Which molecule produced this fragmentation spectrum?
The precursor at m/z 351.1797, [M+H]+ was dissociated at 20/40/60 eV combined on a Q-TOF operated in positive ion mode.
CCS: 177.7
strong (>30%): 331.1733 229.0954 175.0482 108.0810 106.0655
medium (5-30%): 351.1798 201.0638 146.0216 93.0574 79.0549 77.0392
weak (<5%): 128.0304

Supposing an [M+H]+ ion, M works out to 351.1797 - 1.0073 = 350.1724 Da.
Against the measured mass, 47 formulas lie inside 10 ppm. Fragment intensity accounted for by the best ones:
C13H27FN6S2 +0.5 ppm, 89%
C13H27N4O5P +1.5 ppm, 76%
C15H22F4N4O -1.6 ppm, 72%
C18H21F3N4 +1.7 ppm, 96%
C12H23FN6O5 +2.9 ppm, 96%
Result: C18H21F3N4 (+1.7 ppm, RDBE 9). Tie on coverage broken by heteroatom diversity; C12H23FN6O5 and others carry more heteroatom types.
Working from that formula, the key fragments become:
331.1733 C18H21F2N4+, loss of hydrogen fluoride (FH)
229.0954 C11H12F3N2+, loss of C7H10N2
201.0638 C9H8F3N2+, loss of C9H14N2
175.0482 C7H6F3N2+, loss of C11H16N2
146.0216 C6H3F3N+, loss of C12H19N3
108.0810 C7H10N+, loss of C11H12F3N3
106.0655 C7H8N+, loss of C11H14F3N3
Fragment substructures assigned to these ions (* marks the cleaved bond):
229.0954 *C1CCN(c2ccc(C(F)(F)F)cn2)CC1
146.0216 *c1ccc(C(F)(F)F)cn1
108.0810 *Cc1cccnc1C
106.0655 *Cc1cccnc1C
Identity: N-[(2-methylpyridin-3-yl)methyl]-1-[5-(trifluoromethyl)pyridin-2-yl]piperidin-4-amine, C18H21F3N4, structure Cc1ncccc1CNC1CCN(c2ccc(C(F)(F)F)cn2)CC1.
